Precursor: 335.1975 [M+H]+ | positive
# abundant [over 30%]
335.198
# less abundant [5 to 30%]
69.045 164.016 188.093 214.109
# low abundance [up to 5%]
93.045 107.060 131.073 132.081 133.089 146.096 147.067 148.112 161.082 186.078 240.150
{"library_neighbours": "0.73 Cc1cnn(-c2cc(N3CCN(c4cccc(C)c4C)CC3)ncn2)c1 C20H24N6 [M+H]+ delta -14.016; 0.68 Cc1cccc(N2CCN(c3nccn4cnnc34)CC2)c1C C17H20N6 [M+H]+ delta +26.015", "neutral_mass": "334.1906", "candidate_formulas": "C19H22N6 (-1.1 ppm), C18H32ClFS (+1.5 ppm), C17H31ClO4 (-2.6 ppm), C16H31FN2S2 (-3.1 ppm), C16H28F2N2OS (+3.5 ppm); 12 CHNOPSFCl formulas within 5 ppm", "formula": "C19H22N6", "fragments": "214.109 C11H12N5+, 188.093 C9H10N5+, 186.078 C9H8N5+, 161.082 C8H9N4+, 147.067 C7H7N4+, 132.081 C9H10N+, 131.073 C9H9N+, 69.045 C3H5N2+", "name": "4-[4-(2,5-dimethylphenyl)piperazin-1-yl]-6-(1H-imidazol-1-yl)pyrimidine", "smiles": "Cc1ccc(C)c(N2CCN(c3cc(-n4ccnc4)ncn3)CC2)c1", "instrument": "Orbitrap ID-X", "collision_energy": "merged NCE 20/60"}
